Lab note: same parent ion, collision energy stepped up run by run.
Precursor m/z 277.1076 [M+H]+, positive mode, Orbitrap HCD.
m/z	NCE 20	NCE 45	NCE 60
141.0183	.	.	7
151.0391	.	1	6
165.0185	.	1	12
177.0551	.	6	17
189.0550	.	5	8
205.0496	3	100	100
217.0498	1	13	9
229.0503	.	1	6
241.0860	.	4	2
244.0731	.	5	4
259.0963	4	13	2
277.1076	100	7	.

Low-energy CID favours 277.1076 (C15H17O5+), whereas high-energy CID favours 205.0496 (C11H9O4+).
- Fragment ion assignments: 259.0963 C15H15O4+; 217.0498 C12H9O4+; 205.0496 C11H9O4+; 177.0551 C10H9O3+
- Give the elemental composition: C15H16O5
- Structure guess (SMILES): OC(C)(C)C1Cc2c(cc3oc(C)cc(=O)c3c2O)O1
- Title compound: Visammiol
- Most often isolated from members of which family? Apiaceae
